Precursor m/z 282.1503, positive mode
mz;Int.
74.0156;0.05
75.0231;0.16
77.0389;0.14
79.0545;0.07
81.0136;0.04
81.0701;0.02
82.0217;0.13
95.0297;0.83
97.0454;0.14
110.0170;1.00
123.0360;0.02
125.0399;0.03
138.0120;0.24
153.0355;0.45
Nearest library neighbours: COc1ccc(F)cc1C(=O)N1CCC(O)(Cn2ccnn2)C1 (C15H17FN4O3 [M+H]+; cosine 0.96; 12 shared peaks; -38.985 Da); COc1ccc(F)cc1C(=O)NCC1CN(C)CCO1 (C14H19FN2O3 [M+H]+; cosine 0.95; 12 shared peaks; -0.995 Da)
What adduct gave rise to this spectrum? [M+H]+
Which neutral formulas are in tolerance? C15H20FNO3 (+1.1 ppm), C13H22F3NS (+1.8 ppm), C13H20ClN5 (+8.2 ppm); 17 CHNOPSFCl formulas within 10 ppm
What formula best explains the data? C15H20FNO3
Write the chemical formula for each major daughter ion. 153.0355 C8H6FO2+, 138.0120 C7H3FO2+, 110.0170 C6H3FO+, 95.0297 C6H4F+, 75.0231 C6H3+
Precursor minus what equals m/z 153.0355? C7H15NO
Deduced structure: COCC1(CCNC(=O)c2cc(F)ccc2OC)CC1
Instrument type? Bruker timsTOF Pro 2
CE: 60 eV
Collision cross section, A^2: 162.4
